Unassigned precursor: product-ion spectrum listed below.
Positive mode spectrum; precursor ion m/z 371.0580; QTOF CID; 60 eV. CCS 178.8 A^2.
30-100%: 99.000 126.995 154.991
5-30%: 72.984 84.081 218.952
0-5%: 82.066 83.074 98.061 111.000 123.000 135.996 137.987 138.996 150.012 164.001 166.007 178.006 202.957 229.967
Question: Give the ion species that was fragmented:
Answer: [M+H]+
Question: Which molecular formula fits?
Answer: C14H15ClN4O4S
Question: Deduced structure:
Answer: O=C(O)c1ccc(Cl)cc1S(=O)(=O)N1CCCC(n2ccnn2)C1
